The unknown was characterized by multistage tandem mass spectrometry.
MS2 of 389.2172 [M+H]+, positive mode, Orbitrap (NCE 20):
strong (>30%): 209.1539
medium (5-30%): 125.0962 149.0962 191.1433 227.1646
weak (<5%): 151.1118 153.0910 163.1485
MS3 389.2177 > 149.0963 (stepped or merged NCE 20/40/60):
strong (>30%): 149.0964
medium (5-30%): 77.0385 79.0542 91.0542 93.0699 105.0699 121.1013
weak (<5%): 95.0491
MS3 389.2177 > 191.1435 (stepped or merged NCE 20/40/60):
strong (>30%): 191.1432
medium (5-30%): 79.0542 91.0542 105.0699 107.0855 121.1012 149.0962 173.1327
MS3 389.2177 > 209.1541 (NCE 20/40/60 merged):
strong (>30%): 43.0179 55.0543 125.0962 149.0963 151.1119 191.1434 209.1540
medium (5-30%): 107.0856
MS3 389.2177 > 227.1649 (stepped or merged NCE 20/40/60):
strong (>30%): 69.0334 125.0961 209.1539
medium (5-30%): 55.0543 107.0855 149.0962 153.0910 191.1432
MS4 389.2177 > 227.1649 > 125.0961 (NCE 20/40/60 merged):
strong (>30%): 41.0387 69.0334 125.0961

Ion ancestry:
C19H33O8+ -(C9H20O7)-> C10H13O+
C19H33O8+ -(C6H14O7)-> C13H19O+
C19H33O8+ -(C6H12O6)-> C13H21O2+
C19H33O8+ -(C6H10O5)-> C13H23O3+ -(C5H10O2)-> C8H13O+
Formula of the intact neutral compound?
C19H32O8
Connectivity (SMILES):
CC1=CC(=O)CC(C)(C)C1(O)CCC(C)OC1OC(CO)C(O)C(O)C1O
Library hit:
icariside B5
